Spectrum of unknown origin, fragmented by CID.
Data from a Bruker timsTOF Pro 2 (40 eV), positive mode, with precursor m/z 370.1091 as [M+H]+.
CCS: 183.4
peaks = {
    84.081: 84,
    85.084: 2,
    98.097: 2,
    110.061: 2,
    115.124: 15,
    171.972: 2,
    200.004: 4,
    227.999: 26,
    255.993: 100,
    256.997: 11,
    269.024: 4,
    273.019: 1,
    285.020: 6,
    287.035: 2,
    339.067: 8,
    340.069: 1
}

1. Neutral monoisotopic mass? 369.1011
2. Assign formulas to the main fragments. 255.993 C11H8Cl2NO2+; 227.999 C10H8Cl2NO+; 84.081 C5H10N+
3. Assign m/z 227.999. C10H8Cl2NO+
4. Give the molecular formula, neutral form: C17H21Cl2N3O2
5. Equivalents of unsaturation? 8
6. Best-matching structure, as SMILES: C(=O)(C1CCN(c2cc(Cl)ccc2Cl)C1=O)N1CCCC(NC)C1
7. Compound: 1-(2,5-dichlorophenyl)-3-[3-(methylamino)piperidine-1-carbonyl]pyrrolidin-2-one
